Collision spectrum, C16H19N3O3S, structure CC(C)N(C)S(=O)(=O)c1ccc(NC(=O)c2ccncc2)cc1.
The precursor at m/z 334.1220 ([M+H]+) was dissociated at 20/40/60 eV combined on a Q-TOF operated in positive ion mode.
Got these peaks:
S [> 30 %]:
106.0292, 197.0715, 198.0788, 261.0331, 292.0755
M [5–30 %]:
65.0386, 78.0339, 79.0417, 93.0340, 169.0766, 213.0665, 334.1232
W [≤ 5 %]:
93.0580, 142.0655, 168.0682
